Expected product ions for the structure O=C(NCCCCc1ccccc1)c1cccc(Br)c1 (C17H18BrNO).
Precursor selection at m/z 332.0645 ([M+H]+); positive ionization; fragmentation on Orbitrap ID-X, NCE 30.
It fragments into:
m/z: 91.054 182.944 199.970 332.065
Intensity: 22 100 12 8
